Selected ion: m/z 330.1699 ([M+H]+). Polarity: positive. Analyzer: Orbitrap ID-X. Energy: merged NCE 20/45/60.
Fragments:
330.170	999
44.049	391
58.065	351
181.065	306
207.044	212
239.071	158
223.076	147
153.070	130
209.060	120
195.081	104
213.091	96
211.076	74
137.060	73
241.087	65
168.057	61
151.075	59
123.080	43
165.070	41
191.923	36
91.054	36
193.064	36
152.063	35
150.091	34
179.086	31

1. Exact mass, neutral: 329.1627
2. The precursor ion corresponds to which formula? C19H24NO4+
3. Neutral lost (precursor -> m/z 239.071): C4H13NO
4. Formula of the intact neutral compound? C19H23NO4
5. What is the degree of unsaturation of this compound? 9
6. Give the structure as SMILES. COC1=CC2C3Cc4ccc(OC)c(O)c4C2(CCN3C)CC1=O
7. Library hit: Sinomenine
8. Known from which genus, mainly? Sinomenium
